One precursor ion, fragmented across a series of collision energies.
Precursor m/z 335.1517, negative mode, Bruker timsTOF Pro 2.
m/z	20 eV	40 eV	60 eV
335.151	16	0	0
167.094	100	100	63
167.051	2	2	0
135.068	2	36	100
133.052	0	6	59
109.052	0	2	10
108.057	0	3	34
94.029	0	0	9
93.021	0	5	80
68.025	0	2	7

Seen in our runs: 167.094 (C7H11N4O-) tops the low-energy scan, 135.068 (C6H7N4-) tops the high-energy scan.
adduct	[M-H]-
formula	C19H20N4O2
smiles	c1cccc2c(CC(=O)N3CC(OC)CC3c3ncn[nH]3)cccc12
